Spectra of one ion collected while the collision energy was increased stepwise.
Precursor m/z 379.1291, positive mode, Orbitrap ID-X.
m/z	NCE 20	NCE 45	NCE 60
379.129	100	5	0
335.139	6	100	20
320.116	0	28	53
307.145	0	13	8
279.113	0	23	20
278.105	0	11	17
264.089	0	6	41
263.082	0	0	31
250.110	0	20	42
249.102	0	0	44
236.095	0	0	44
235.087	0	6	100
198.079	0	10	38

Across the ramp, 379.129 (C21H19N2O5+) is the base peak at the low end and 235.087 (C15H11N2O+) at the high end.
adduct	[M+H]+
formula	C21H18N2O5
class	Alkaloids and derivatives / Camptothecins
smiles	CCC1(O)C(=O)OCc2c1cc1n(c2=O)Cc2cc3c(OC)cccc3nc2-1
name	9-Methoxycamptothecin
